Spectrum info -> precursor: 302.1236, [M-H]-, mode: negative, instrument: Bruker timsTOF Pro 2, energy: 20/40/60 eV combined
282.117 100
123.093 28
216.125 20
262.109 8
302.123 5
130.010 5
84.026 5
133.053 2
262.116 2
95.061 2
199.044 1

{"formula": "C12H16F3N5O", "precursor_ion": "C12H15F3N5O-", "fragments": "282.117 C12H14F2N5O-; 262.109 C12H13FN5O-; 216.125 C11H14N5-; 130.010 C5H2F2NO-; 84.026 C4H3FN-", "smiles": "O=C(NC1CC1C(F)(F)F)c1cnnn1C1CCNCC1"}
